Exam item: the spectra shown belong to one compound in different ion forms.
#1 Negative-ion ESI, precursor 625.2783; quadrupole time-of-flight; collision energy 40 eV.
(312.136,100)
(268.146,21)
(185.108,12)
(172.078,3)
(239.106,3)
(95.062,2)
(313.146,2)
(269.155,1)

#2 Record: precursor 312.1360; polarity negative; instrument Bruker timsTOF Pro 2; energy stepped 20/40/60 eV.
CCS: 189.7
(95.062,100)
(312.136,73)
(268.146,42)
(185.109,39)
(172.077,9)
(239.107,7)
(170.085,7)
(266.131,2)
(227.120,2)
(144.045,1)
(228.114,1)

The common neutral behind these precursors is 313.1428 from 625.2783 as [2M-H]-; 313.1433 from 312.1360 as [M-H]-.
1. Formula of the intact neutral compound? C17H19N3O3
2. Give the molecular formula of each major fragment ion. from the [2M-H]- precursor, 312.136 C17H18N3O3-, 268.146 C16H18N3O-, 185.108 C12H13N2-, 172.078 C11H10NO-
3. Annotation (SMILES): O=C(NC1(C(=O)O)CC1)c1ccc(Cn2nc(C)cc2C)cc1
